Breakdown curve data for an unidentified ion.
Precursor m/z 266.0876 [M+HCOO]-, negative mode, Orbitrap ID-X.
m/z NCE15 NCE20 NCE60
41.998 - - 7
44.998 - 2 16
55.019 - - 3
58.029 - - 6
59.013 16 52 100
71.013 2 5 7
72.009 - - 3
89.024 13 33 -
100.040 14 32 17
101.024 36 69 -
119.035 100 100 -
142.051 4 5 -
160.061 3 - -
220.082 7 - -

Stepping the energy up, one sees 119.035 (C4H7O4-) lose its lead to 59.013 (C2H3O2-).
FRAGMENTS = 119.035 C4H7O4-, 101.024 C4H5O3-, 100.040 C4H6NO2-, 89.024 C3H5O3-, 59.013 C2H3O2-, 44.998 CHO2-
FORMULA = C8H15NO6
SMILES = CC(=O)NC1C(O)OC(CO)C(O)C1O
REPORTED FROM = Homo sapiens, Escherichia coli, among others
